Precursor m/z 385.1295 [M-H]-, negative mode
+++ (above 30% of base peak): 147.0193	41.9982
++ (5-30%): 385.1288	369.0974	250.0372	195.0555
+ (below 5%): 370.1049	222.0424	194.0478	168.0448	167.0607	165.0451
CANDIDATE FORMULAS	C15H28Cl2N2O5 (-1.9 ppm), C11H24Cl2F4N6 (-2.0 ppm), C22H18N4O3 (-2.9 ppm), C21H26Cl2F2 (-3.1 ppm); 63 CHNOPSFCl formulas within 5 ppm
FORMULA	C22H18N4O3
FRAGMENTS	369.0974 C21H13N4O3-, 250.0372 C14H6N2O3-, 195.0555 C12H7N2O-, 147.0193 C7H3N2O2-, 41.9982 CNO-
SMILES	CN(C)c1ccc(NC(=O)c2cccc(N3C(=O)c4cccnc4C3=O)c2)cc1
INSTRUMENT	Orbitrap ID-X, MSn scans merged into one pseudo-MS2
COLLISION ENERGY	NCE 20/40/45/60 merged
